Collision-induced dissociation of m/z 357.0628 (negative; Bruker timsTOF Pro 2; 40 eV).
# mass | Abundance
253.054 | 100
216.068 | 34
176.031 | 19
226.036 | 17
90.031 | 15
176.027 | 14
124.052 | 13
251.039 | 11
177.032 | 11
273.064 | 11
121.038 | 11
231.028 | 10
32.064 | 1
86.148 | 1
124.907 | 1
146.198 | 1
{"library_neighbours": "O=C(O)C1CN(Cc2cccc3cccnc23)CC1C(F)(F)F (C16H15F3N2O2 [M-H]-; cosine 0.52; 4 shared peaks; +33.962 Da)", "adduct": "[M-H]-", "neutral_mass": "358.0696", "formula": "C16H14ClF3N2O2", "smiles": "O=C(O)C1CN(Cc2ccc(Cl)c3cccnc23)CC1C(F)(F)F"}
